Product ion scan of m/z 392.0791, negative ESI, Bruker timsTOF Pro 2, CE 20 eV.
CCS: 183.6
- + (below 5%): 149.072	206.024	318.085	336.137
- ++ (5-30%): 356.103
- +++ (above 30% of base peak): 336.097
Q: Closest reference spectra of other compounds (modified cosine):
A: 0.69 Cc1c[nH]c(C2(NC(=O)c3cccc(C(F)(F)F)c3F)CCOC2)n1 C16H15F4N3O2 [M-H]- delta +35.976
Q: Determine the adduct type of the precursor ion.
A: [M+Cl]-
Q: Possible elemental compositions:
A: C16H15F4N3O2 (-1.0 ppm), C13H16FN5O6 (+3.5 ppm), C9H20F4N3O5P (+5.7 ppm), C13H19ClF3N3O3 (+8.4 ppm), C11H21ClF5N3S (+9.0 ppm); 89 CHNOPSFCl formulas within 10 ppm
Q: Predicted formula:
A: C16H15F4N3O2
Q: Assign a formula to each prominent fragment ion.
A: 356.103 C16H14F4N3O2-, 336.097 C16H13F3N3O2-, 206.024 C8H4F4NO-
Q: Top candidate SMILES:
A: Cc1c[nH]c(C2(NC(=O)c3cc(C(F)(F)F)ccc3F)CCOC2)n1
